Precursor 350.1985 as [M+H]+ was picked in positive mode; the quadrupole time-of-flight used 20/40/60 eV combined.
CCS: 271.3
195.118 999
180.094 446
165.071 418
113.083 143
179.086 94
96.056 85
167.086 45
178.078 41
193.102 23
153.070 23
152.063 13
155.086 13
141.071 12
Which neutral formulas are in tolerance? C17H24FN5O2 (-0.5 ppm), C20H23N5O (+2.8 ppm), C11H26F3N5O4 (-7.1 ppm); 27 CHNOPSFCl formulas within 10 ppm. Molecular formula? C20H23N5O. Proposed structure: Cc1n[nH]c(CNC(=O)NC(c2ccccc2C)c2ccccc2C)n1. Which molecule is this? 1-[bis(2-methylphenyl)methyl]-3-[(3-methyl-1H-1,2,4-triazol-5-yl)methyl]urea.
